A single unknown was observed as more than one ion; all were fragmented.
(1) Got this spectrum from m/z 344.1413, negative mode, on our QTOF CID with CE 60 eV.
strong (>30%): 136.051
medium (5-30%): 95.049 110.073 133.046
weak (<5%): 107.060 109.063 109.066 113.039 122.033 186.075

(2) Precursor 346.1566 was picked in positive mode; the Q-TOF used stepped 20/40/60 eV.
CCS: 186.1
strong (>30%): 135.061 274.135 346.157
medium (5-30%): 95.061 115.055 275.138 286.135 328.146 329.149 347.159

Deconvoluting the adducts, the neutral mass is 345.1486 from 344.1413 as [M-H]-; 345.1493 from 346.1566 as [M+H]+.
Question: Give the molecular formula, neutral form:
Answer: C18H20FN3O3
Question: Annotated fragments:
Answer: from the [M-H]- precursor, 136.051 C6H6N3O-, 133.046 C9H6F-, 110.073 C5H8N3-
Question: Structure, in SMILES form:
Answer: Cc1nn(CCC(=O)O)c(C)c1NC(=O)C1CCc2cc(F)ccc21
Question: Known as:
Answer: 3-[4-(5-fluoro-2,3-dihydro-1H-indene-1-amido)-3,5-dimethyl-1H-pyrazol-1-yl]propanoic acid
